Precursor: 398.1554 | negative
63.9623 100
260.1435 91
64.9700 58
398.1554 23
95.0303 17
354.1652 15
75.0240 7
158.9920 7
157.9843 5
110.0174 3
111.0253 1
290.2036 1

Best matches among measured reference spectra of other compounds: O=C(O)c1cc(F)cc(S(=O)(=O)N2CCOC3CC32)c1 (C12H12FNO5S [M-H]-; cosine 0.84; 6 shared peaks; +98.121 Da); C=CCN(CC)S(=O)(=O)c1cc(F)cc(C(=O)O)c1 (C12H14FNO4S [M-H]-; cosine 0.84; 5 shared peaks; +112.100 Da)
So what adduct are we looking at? [M-H]-
Molecular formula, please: C18H26FN3O4S
Fragmentation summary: 354.1652 C17H25FN3O2S-, 260.1435 C11H22N3O2S-, 158.9920 C6H4FO2S-, 157.9843 C6H3FO2S-, 95.0303 C6H4F-, 75.0240 C6H3-, 64.9700 HO2S-, 63.9623 O2S-
What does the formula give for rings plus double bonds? 7
Candidate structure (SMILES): CN1CCCCC1CN1CCN(S(=O)(=O)c2cc(F)cc(C(=O)O)c2)CC1
Best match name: 3-fluoro-5-({4-[(1-methylpiperidin-2-yl)methyl]piperazin-1-yl}sulfonyl)benzoic acid
Instrument: Orbitrap ID-X, MSn scans merged into one pseudo-MS2
Which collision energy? NCE 20/30/40/60 merged
